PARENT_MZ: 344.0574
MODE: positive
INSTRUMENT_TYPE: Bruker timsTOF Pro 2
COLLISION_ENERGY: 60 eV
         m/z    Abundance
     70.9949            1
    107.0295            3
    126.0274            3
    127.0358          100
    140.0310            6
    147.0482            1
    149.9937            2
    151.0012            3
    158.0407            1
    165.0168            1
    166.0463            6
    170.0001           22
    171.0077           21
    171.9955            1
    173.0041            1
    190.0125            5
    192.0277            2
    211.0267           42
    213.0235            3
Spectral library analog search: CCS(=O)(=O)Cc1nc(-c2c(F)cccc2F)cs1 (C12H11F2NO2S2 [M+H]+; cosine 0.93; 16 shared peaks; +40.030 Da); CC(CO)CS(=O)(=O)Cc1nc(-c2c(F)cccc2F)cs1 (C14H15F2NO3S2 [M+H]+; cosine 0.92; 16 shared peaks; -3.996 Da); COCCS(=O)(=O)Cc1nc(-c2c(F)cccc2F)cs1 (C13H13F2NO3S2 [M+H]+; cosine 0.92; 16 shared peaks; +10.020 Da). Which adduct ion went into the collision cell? [M+H]+. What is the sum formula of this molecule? C15H15F2NO2S2. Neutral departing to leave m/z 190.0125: C5H11FO2S. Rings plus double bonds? 8. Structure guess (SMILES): O=S(Cc1nc(-c2c(F)cccc2F)cs1)C1CCOCC1.
